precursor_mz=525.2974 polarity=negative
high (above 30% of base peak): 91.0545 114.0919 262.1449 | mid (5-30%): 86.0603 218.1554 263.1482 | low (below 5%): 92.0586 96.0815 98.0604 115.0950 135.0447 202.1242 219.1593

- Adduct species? [2M-H]-
- Which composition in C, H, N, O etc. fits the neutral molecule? C15H21NO3
- Formula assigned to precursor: C30H41N2O6-
- Identify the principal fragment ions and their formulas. 262.1449 C15H20NO3-, 218.1554 C14H20NO-, 202.1242 C13H16NO-, 114.0919 C6H12NO-, 98.0604 C5H8NO-, 91.0545 C7H7-, 86.0603 C4H8NO-
- Compound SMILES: CCC(CC)C(=O)NCCc1cccc(C(=O)O)c1
- MS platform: Bruker timsTOF Pro 2
- Which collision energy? 60 eV
- Collision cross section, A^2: 225.9
